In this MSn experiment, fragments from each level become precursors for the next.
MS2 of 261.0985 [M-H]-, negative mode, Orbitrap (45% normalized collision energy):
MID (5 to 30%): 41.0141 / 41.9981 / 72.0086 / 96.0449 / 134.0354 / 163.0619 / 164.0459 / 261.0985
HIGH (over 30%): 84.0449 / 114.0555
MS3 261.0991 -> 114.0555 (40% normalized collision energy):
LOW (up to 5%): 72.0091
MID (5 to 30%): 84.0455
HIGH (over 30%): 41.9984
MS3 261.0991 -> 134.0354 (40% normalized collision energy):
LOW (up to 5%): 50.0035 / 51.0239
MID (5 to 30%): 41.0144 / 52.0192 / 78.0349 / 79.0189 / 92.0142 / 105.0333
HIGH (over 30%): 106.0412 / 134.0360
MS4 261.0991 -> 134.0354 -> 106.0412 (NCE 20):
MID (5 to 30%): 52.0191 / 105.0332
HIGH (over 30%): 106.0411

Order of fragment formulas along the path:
C12H13N4O3- -(C7H5N3O)-> C5H8NO2-
C12H13N4O3- -(C6H9NO2)-> C6H4N3O- -(CO)-> C5H4N3-
FORMULA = C12H14N4O3
SMILES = O=C(NCc1nc(-c2ccco2)n[nH]1)C1CCCO1
